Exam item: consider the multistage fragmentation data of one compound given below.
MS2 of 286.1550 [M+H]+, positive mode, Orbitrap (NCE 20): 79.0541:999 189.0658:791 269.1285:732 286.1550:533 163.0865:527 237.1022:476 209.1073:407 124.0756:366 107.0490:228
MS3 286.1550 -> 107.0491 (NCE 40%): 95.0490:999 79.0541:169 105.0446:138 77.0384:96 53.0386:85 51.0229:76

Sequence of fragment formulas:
C16H20N3O2+ -(C9H13N3O)-> C7H7O+
{"formula": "C16H19N3O2", "smiles": "COCc1ccc(-c2noc(C3CC(N)C4CC34)n2)cc1"}
